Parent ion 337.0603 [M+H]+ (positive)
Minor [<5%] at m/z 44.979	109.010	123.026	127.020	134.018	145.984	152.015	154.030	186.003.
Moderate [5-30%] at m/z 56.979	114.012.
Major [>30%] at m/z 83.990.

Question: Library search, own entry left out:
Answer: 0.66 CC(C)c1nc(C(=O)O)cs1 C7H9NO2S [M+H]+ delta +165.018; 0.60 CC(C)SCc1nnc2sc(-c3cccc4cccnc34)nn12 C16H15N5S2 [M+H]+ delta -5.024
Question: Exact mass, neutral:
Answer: 336.0537
Question: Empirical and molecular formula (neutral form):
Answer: C14H16N4S3
Question: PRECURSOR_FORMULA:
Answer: C14H17N4S3+
Question: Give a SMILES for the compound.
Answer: n1nc2sc(CSc3ccccc3)nn2c1CSC(C)C
Question: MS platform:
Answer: Orbitrap ID-X
Question: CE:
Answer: 60% (normalized)
